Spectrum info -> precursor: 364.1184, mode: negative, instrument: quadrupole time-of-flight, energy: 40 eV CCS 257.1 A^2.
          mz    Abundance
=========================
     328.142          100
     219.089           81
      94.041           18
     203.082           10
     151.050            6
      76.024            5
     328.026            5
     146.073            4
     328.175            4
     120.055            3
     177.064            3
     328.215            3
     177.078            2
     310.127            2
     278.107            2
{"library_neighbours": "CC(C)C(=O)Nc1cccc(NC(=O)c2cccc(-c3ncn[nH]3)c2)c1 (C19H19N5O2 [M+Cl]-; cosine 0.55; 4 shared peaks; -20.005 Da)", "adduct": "[M+Cl]-", "formula": "C16H19N5O3", "rdbe": "10", "smiles": "COc1ccc(C(=O)NC2CCOCC2Nc2ccncn2)cn1"}
